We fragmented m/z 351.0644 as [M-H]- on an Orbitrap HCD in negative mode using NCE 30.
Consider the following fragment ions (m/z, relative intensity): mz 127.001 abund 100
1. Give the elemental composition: C16H17FN2O2S2
2. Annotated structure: CC(=O)c1sc(NC(=O)CCCSc2ccc(F)cc2)nc1C
